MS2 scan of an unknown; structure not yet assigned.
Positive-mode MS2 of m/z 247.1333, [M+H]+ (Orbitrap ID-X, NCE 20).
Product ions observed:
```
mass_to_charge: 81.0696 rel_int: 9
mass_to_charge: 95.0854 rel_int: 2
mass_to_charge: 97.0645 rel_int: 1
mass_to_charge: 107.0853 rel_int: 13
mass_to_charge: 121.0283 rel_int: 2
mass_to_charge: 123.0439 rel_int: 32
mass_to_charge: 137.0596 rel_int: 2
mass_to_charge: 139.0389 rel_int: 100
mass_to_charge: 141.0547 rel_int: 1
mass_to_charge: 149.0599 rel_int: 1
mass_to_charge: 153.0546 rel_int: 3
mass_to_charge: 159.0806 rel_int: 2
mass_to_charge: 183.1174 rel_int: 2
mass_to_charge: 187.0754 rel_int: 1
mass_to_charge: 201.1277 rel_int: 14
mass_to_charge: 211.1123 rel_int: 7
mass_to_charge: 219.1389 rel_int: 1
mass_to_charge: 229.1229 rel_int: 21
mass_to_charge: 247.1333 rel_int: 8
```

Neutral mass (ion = [M+H]+): 247.1333 - 1.0073 = 246.1260 Da.
Mass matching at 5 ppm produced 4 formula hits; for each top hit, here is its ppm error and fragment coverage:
C15H18O3 +1.7 ppm, 97%
C13H20F2S +2.6 ppm, 59%
C12H19FO4 -2.9 ppm, 30%
Alternative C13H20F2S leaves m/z 229.1229 unexplained; C15H18O3 annotates it as C15H17O2+.
The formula C15H18O3 best accounts for the observed fragments, at +1.7 ppm and RDBE 7.
Sub-formulas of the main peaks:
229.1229 C15H17O2+, loss of water (H2O)
211.1123 C15H15O+, loss of two waters (H4O2)
201.1277 C14H17O+, loss of CH2O2
Candidate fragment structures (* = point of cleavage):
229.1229 *C1C(=O)c2c(C)coc2CC(C)=CCCC1(*)C
Answer: Zederone; C15H18O3; C1(=O)c2c(C)coc2CC(C)=CCCC2(C)OC12
NP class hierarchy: Terpenoids; Sesquiterpenoids
What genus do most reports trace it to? Curcuma
